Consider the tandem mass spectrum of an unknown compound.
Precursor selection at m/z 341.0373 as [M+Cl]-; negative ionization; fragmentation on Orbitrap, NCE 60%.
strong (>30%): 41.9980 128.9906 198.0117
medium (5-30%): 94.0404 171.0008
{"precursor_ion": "C14H12Cl2FN4O-", "fragments": "41.9980 CNO-", "diagnostic_ions": "41.9980 = cyanate", "formula": "C14H12ClFN4O", "rdbe": "10", "smiles": "O=C(NC1CN(c2cnccn2)C1)c1cc(F)cc(Cl)c1"}
